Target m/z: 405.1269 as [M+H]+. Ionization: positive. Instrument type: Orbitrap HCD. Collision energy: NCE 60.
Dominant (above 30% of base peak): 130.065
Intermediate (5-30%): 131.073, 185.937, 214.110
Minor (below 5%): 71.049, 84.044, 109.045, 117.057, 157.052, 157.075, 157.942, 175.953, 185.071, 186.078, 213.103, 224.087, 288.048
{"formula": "C20H21FN2O4S", "diagnostic_ions": "109.045 = fluorobenzyl", "rdbe": "11", "smiles": "C(CNC(=O)Cn1cc(S(=O)(=O)c2ccc(F)cc2)c2ccccc21)COC"}
